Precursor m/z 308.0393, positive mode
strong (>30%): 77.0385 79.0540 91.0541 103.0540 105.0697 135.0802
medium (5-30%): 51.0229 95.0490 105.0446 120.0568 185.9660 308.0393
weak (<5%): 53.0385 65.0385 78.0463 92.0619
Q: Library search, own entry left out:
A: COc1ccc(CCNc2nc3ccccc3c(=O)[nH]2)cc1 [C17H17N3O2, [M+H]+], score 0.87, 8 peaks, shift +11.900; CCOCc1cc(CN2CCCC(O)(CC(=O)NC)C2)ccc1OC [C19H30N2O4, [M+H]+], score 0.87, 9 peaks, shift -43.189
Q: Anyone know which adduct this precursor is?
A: [M+H]+
Q: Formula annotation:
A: C13H14BrN3O
Q: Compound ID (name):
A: 5-bromo-N-[2-(3-methoxyphenyl)ethyl]pyrimidin-2-amine
Q: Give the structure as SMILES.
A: COc1cccc(CCNc2ncc(Br)cn2)c1
Q: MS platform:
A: Orbitrap ID-X, MSn scans merged into one pseudo-MS2
Q: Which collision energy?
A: merged NCE 20/30/40/60
